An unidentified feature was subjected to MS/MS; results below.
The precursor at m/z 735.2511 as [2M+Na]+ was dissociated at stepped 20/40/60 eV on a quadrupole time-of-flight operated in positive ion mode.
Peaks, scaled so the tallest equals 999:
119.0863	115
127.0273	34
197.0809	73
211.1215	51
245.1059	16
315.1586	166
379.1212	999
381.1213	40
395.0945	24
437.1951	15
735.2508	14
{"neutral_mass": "356.1307", "precursor_ion": "C36H40N8NaO4S2+", "fragments": "119.0863 C9H11+", "formula": "C18H20N4O2S", "rdbe": "11", "groups": "sulfone, benzene ring, pyridine", "smiles": "CCn1c(-c2ccccn2)nnc1S(=O)(=O)Cc1ccc(C)c(C)c1"}
